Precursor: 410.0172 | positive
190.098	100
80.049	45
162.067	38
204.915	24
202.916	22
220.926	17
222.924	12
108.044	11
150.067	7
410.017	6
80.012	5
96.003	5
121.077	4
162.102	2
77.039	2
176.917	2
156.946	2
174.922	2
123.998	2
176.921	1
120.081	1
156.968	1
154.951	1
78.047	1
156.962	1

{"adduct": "[M+H]+", "neutral_mass": "409.0096", "formula": "C16H16BrN3O3S", "fragments": "220.926 C6H6BrO2S+, 202.916 C6H4BrOS+, 190.098 C10H12N3O+, 162.067 C8H8N3O+, 150.067 C7H8N3O+, 108.044 C6H6NO+, 96.003 C5H4S+, 80.049 C5H6N+", "groups": "sulfone; nitrile; benzene ring; aryl bromide", "smiles": "c1cc(S(=O)(=O)C(C)(C)c2noc(C3(C#N)CCC3)n2)ccc1Br", "instrument": "Bruker timsTOF Pro 2", "collision_energy": "stepped 20/40/60 eV", "ccs": "186.4"}
